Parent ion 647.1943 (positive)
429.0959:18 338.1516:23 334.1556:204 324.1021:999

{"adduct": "[2M+H]+", "formula": "C14H17N3O4S", "precursor_ion": "C28H35N6O8S2+", "rdbe": "8", "instrument": "Bruker timsTOF Pro 2", "collision_energy": "20 eV", "ccs": "234.4"}
